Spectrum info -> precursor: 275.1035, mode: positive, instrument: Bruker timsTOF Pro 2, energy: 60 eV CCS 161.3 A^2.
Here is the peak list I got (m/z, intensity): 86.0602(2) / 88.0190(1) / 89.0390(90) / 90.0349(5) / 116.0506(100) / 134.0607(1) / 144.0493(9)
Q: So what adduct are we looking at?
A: [M+H]+
Q: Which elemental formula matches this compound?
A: C14H14N2O4
Q: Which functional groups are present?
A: carboxylic acid; amide; nitrile; benzene ring; morpholine
Q: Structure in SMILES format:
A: N#CCc1cccc(C(=O)N2CCOCC2C(=O)O)c1
